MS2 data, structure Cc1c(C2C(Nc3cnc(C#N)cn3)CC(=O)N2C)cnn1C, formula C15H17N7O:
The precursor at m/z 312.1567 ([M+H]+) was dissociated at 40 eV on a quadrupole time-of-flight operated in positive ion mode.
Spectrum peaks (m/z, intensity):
**Abundant (over 30%)** 96.045 [C5H6NO+]; 109.077 [C6H9N2+]; 133.077 [C8H9N2+]; 157.052 [C8H5N4+]; 222.078 [C12H8N5+]; 253.120 [C13H13N6+]
**Less abundant (5 to 30%)** 97.076 [C5H9N2+]; 123.092 [C7H11N2+]; 135.092 [C8H11N2+]; 159.067 [C8H7N4+]; 164.119 [C9H14N3+]; 174.078 [C8H8N5+]; 185.046 [C9H5N4O+]; 188.094 [C9H10N5+]; 192.114 [C10H14N3O+]; 239.105 [C12H11N6+]
CCS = 183.9
